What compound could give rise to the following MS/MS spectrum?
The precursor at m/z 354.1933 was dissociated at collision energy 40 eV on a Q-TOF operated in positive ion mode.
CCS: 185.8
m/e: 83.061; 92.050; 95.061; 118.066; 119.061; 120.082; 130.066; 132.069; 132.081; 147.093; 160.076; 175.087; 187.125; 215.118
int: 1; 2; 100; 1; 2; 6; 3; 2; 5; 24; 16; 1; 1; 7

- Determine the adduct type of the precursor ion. [M+H]+
- Neutral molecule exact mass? 353.1852
- Calculated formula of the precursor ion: C19H24N5O2+
- Based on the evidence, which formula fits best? C19H23N5O2
- Count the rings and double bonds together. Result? 11
- Please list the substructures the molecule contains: amide, lactam, pyridine, pyrazole
- Candidate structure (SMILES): Cn1cc(CNC(=O)C2CCC(=O)N(C3CC3)C2c2ccncc2)cn1
- Name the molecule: (2S,3S)-1-cyclopropyl-N-[(1-methyl-1H-pyrazol-4-yl)methyl]-6-oxo-2-(pyridin-4-yl)piperidine-3-carboxamide
